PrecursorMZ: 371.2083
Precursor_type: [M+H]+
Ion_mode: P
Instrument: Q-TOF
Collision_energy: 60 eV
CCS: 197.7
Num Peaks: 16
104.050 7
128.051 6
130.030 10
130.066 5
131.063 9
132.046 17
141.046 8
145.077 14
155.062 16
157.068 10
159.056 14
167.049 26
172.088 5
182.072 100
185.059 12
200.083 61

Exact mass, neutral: 370.2005. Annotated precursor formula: C20H27N4O3+. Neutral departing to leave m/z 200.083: C9H17NO2. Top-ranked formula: C20H26N4O3. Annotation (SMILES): Cn1cc(NC(=O)N2CCOC3(CCOCC3)CC2)c(-c2ccccc2)n1. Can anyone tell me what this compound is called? N-(1-methyl-3-phenyl-1H-pyrazol-4-yl)-3,7-dioxa-10-azaspiro[5.6]dodecane-10-carboxamide.
